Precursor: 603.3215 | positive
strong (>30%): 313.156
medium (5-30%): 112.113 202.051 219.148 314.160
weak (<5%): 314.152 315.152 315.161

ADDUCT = [2M+Na]+
FORMULA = C13H26N2O3S
NAME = N-[1-(ethanesulfonyl)propan-2-yl]-1-ethylpiperidine-2-carboxamide
SMILES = C(C)N1CCCCC1C(=O)NC(C)CS(=O)(=O)CC
INSTRUMENT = Bruker timsTOF Pro 2
COLLISION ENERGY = 60 eV
CCS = 243.6
